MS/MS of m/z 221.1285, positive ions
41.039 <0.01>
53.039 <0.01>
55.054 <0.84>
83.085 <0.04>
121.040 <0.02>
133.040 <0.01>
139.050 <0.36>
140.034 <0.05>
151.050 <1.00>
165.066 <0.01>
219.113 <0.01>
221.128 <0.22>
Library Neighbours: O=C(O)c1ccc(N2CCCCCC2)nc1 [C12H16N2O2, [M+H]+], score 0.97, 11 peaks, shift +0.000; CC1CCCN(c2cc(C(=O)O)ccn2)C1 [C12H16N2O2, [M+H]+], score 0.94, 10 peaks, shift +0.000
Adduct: [M+H]+
Formula: C12H16N2O2
Rdbe: 6
Smiles: CC1CCCCN1c1cc(C(=O)O)ccn1
Instrument: Orbitrap ID-X
Collision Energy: NCE 45
